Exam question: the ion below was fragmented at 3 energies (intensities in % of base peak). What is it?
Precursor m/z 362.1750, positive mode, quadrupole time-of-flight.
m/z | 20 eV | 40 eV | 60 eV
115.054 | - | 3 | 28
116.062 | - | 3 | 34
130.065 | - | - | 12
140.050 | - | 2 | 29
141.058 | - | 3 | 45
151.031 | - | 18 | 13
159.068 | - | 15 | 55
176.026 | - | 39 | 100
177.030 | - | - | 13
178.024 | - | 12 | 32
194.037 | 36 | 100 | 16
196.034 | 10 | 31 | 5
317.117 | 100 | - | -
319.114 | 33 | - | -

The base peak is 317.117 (C16H18ClN4O+) when the collision energy is low and 176.026 (C10H7ClN+) when it is high.
1. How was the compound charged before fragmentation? [M+H]+
2. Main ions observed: 317.117 C16H18ClN4O+; 194.037 C10H9ClNO+; 176.026 C10H7ClN+; 151.031 C9H8Cl+; 141.058 C10H7N+; 140.050 C10H6N+; 130.065 C9H8N+; 116.062 C9H8+
3. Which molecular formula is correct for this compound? C18H24ClN5O
4. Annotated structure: CN(C)C(CNC(=O)N1CCc2ccc(Cl)cc2C1)c1cnn(C)c1
5. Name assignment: 7-chloro-N-[2-(dimethylamino)-2-(1-methyl-1H-pyrazol-4-yl)ethyl]-1,2,3,4-tetrahydroisoquinoline-2-carboxamide
